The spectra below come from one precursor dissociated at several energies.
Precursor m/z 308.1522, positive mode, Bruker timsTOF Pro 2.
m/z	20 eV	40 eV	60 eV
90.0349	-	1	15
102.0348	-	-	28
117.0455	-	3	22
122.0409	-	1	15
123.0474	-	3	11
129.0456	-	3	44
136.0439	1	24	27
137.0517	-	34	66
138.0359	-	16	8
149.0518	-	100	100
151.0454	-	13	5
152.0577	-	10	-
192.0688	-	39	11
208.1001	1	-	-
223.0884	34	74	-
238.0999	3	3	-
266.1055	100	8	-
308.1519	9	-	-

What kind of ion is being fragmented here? [M+H]+
Fragment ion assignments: 266.1055 C11H13FN5O2+; 192.0688 C8H7FN5+; 151.0454 C8H6FNO+; 138.0359 C7H5FNO+; 123.0474 C7H6FN+; 122.0409 C7H5FN+
Proposed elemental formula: C14H18FN5O2
What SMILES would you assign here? CCOCC(=O)Nc1ccc(-c2nnnn2C(C)C)c(F)c1
